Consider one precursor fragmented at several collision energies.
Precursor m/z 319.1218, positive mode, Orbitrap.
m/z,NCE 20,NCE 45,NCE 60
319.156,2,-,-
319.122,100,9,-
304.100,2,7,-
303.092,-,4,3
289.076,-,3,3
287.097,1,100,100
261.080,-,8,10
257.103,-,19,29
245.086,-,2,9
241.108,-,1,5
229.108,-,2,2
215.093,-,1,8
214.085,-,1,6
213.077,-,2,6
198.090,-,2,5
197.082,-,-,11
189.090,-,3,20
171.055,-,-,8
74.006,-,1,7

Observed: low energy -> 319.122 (C15H19N4O2S+) base peak; high energy -> 287.097 (C14H15N4OS+) base peak.
ADDUCT: [M+H]+
FRAGMENTS: 287.097 C14H15N4OS+; 257.103 C13H13N4O2+; 197.082 C11H9N4+
FORMULA: C15H18N4O2S
NAME: N-(4-methoxy-3-{[5-methyl-2-(methylsulfanyl)pyrimidin-4-yl]amino}phenyl)acetamide
SMILES: COc1ccc(NC(C)=O)cc1Nc1nc(SC)ncc1C
